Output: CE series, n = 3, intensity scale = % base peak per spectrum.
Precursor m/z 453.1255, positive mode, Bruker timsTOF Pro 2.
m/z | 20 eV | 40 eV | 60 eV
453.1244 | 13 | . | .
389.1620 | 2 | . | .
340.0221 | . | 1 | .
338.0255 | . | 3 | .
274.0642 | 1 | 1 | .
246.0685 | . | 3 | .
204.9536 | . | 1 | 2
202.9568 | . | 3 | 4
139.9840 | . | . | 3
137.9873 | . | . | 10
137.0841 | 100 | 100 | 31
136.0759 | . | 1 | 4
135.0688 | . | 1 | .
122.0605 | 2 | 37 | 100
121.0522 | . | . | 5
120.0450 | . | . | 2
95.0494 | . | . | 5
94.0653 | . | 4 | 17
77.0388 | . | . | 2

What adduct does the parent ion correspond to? [M+H]+
Which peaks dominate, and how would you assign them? 122.0605 C7H8NO+; 94.0653 C6H8N+
What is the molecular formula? C21H25ClN2O5S
What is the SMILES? COc1ccccc1N(C)S(=O)(=O)c1ccc(Cl)c(C(=O)N2CCCC(CO)C2)c1
